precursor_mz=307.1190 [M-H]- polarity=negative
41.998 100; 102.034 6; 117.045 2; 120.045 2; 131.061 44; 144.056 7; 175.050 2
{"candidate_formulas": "C14H20ClF3N2 (-1.4 ppm), C13H21FO7 (-2.8 ppm), C17H16N4O2 (-3.4 ppm); 18 CHNOPSFCl formulas within 5 ppm", "formula": "C17H16N4O2", "fragments": "144.056 C8H6N3-, 131.061 C8H7N2-, 102.034 C7H4N-, 41.998 CNO-", "diagnostic_ions": "41.998 = cyanate", "rdbe": "12", "smiles": "NC(=O)Cn1c(CNC(=O)c2ccccc2)nc2ccccc21", "instrument": "Orbitrap ID-X", "collision_energy": "60% (normalized)"}
